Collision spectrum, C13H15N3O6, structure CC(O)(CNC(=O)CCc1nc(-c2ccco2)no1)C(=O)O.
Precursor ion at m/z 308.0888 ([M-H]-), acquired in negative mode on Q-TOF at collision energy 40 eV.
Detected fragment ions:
72.045 = 13 | 94.029 = 4 | 98.024 = 26 | 100.039 = 6 | 108.044 = 3 | 118.051 = 100 | 135.056 = 7 | 148.027 = 8
CCS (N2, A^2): 241.0
